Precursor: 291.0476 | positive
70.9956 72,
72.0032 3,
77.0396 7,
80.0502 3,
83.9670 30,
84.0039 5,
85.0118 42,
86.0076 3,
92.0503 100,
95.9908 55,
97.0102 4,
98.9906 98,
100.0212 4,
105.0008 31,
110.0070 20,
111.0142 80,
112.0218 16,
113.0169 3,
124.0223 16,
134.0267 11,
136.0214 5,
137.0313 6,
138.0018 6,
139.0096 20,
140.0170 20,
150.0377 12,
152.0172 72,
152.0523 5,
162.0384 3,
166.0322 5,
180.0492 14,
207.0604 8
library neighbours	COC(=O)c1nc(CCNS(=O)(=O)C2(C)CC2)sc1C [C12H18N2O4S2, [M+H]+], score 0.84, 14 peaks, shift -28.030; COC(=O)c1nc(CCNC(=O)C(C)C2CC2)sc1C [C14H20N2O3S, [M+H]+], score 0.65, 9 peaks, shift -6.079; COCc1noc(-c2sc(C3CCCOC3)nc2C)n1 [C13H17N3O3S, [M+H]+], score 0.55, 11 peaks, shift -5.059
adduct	[M+H]+
formula	C10H14N2O4S2
smiles	Cc1sc(CCNS(=O)(=O)C2CC2)nc1C(=O)O
name	2-(2-cyclopropanesulfonamidoethyl)-5-methyl-1,3-thiazole-4-carboxylic acid
instrument	Bruker timsTOF Pro 2
collision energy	60 eV
